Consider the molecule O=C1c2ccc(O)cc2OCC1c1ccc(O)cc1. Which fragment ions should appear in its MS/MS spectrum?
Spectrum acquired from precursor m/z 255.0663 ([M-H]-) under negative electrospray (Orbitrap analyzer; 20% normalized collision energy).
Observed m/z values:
135.0084 4 C7H3O3-
149.0239 55 C8H5O3-
255.0652 100 C15H11O4-
